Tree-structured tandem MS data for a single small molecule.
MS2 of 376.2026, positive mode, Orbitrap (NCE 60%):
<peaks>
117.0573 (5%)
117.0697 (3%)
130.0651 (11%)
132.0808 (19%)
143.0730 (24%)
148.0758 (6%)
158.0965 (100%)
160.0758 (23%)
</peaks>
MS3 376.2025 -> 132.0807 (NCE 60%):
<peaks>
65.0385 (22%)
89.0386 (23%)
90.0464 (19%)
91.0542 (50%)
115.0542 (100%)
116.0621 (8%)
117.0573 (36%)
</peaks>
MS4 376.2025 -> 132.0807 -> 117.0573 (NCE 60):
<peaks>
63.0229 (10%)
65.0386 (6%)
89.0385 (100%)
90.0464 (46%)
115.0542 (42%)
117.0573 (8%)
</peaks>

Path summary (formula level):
C23H26N3O2+ -(C14H16N2O2)-> C9H10N+ -(CH3)-> C8H7N+
Question: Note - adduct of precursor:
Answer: [M+H]+
Question: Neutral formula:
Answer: C23H25N3O2
Question: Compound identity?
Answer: 3-(7-methoxy-1H-indol-1-yl)-N-[2-(1-methyl-1H-indol-3-yl)ethyl]propanamide
Question: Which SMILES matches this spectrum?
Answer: COc1cccc2ccn(CCC(=O)NCCc3cn(C)c4ccccc34)c12
